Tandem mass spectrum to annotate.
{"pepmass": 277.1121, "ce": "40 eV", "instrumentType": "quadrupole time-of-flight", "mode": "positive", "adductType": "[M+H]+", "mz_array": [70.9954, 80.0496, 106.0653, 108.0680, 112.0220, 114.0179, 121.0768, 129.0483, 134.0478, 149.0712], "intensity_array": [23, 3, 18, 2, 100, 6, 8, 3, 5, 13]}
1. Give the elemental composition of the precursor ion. C13H17N4OS+
2. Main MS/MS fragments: 149.0712 C8H9N2O+; 112.0220 C5H6NS+; 106.0653 C7H8N+
3. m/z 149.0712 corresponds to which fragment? C8H9N2O+
4. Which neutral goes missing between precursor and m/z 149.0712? C5H8N2S
5. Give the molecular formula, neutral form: C13H16N4OS
6. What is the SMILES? Cc1nc(CNC(=O)NC(C)c2ccncc2)cs1
